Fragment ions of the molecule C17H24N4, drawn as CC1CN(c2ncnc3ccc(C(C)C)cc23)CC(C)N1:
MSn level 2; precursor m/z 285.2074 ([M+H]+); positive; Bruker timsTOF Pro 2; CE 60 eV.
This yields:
155.061(23)
157.076(70)
158.082(53)
172.090(31)
184.088(23)
185.094(25)
185.108(48)
186.105(45)
200.119(22)
212.119(100)
